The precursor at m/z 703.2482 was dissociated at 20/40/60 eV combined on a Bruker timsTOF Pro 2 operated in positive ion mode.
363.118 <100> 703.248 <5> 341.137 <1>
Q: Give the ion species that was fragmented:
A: [2M+Na]+
Q: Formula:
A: C16H16N6O3
Q: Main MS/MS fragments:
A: 363.118 C16H16N6NaO3+
